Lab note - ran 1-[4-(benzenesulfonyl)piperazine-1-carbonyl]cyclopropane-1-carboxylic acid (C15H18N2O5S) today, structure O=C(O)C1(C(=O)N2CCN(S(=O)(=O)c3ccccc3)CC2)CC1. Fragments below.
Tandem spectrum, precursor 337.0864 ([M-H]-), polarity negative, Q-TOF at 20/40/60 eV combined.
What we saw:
293.0977  100.0,
110.0620  71.8,
83.0511  17.2,
182.0279  7.6,
337.0882  4.6,
141.0007  2.5
Ion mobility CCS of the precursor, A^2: 176.5
